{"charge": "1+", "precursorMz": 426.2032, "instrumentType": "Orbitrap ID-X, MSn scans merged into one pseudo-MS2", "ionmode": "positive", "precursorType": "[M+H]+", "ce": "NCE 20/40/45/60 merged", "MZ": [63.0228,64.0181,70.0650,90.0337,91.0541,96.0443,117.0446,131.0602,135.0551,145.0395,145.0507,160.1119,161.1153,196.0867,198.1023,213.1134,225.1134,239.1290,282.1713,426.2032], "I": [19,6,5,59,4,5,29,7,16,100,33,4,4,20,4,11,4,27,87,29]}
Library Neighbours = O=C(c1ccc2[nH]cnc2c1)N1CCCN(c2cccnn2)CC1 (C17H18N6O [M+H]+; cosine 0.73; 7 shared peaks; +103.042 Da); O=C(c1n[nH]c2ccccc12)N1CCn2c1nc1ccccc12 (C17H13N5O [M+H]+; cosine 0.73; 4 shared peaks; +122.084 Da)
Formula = C24H23N7O
Smiles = O=C(c1ccc2nc[nH]c2c1)N1CCN(c2nc(-c3ccccn3)nc3c2CCC3)CC1
